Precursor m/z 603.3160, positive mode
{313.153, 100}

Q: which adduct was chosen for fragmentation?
[2M+Na]+
What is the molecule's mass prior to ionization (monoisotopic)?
290.1630
Formula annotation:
C16H22N2O3
Elemental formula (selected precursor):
C32H44N4NaO6+
Major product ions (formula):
313.153 C16H22N2NaO3+
Which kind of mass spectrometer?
Bruker timsTOF Pro 2
Energy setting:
20 eV
CCS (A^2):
247.2
